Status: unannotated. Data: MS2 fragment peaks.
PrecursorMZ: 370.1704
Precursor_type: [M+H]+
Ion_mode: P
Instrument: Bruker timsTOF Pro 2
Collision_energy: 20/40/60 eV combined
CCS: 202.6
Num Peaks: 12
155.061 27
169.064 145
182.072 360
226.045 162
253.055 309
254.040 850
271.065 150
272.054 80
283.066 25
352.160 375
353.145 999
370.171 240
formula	C19H23N5OS
groups	amide; primary amine; benzene ring; pyrazole; thiazole
smiles	CCCCC(CN)NC(=O)c1csc(-c2cnn(-c3ccccc3)c2)n1
